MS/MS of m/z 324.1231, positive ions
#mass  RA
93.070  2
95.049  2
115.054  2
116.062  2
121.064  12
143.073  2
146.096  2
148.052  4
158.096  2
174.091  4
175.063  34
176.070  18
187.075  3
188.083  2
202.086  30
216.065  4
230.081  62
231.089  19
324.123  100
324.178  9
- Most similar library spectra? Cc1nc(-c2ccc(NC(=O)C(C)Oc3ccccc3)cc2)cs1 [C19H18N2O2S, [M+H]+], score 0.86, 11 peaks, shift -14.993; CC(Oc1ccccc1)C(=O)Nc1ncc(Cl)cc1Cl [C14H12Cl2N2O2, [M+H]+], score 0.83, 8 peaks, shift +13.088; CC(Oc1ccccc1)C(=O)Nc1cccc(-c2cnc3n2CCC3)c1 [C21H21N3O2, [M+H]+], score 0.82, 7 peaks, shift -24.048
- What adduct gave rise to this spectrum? [M+H]+
- Formula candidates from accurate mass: C19H17NO4 (+0.2 ppm), C8H20ClF2N5O4 (-4.2 ppm), C14H26ClNOS2 (+4.3 ppm), C12H14FN7O3 (+5.0 ppm); 27 CHNOPSFCl formulas within 5 ppm
- So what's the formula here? C19H17NO4
- Which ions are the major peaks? 230.081 C13H12NO3+, 202.086 C12H12NO2+, 175.063 C10H9NO2+
- Structure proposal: Cc1cc(=O)oc2cc(NC(=O)C(C)Oc3ccccc3)ccc12
- Instrument: Orbitrap ID-X
- Collision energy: stepped or merged NCE 20/30/45/60
